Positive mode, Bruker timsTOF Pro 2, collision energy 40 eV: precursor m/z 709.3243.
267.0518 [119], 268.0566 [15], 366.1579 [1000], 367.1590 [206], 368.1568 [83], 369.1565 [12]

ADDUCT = [2M+Na]+
NEUTRAL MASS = 343.1678
FORMULA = C14H25N5O3S
PRECURSOR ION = C28H50N10NaO6S2+
